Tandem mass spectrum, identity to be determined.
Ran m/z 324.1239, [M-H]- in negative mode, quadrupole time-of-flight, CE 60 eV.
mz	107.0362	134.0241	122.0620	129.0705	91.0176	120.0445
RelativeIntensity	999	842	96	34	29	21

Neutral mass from [M-H]-: 324.1239 + 1.0073 = 325.1312 Da.
Candidate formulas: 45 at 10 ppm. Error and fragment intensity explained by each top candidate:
C19H19NO4 -0.7 ppm, 100%
C14H20ClN5O2 +1.9 ppm, 100%
C13H20N5O3P +2.5 ppm, 100%
C15H15N7O2 +7.5 ppm, 100%
The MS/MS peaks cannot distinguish C19H19NO4 from C15H15N7O2. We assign C19H19NO4 (-0.7 ppm error, RDBE 11).
The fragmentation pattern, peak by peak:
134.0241 C7H4NO2-, loss of C12H14O2
129.0705 C10H9-, loss of C9H9NO4
122.0620 C7H8NO-, loss of C12H10O3
Note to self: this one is COc1cc(NC(=O)C2(c3cccc(C)c3)CC2)ccc1C(=O)O, C19H19NO4.
